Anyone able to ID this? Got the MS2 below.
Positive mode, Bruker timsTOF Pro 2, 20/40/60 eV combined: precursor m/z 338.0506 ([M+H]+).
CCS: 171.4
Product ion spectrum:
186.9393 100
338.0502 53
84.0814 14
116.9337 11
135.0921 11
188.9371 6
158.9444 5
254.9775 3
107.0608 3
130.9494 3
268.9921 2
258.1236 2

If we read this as [M+H]+, the neutral should be 338.0506 - 1.0073 = 337.0433 Da.
Elemental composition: C14H16BrN3O2, +2.2 ppm, RDBE 8.
Working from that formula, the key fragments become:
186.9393 C6H4BrO2+, loss of C8H13N3
158.9444 C5H4BrO+, loss of C9H13N3O
135.0921 C8H11N2+, loss of C6H6BrNO2
116.9337 C3H2Br+, loss of C11H15N3O2
84.0814 C5H10N+, loss of C9H7BrN2O2; tetrahydropyridinium (piperidine type)
Suggested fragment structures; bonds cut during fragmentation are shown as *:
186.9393 *C(=O)c1cc(Br)oc1C
158.9444 *c1cc(Br)oc1C
135.0921 *CCCCC(*)c1ncc[nH]1
84.0814 *C1CCCCN1*
Final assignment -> 1-(5-bromo-2-methylfuran-3-carbonyl)-2-(1H-imidazol-2-yl)piperidine, C14H16BrN3O2, Cc1oc(Br)cc1C(=O)N1CCCCC1c1ncc[nH]1
